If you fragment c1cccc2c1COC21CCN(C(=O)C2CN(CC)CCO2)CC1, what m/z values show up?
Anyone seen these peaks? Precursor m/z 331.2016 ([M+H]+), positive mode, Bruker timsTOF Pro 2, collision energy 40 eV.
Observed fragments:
# high (30-100%)
114.0917
# mid (5-30%)
84.0813 86.0970 331.2026
# low (0-5%)
143.0857 155.0860 172.1126 190.1230
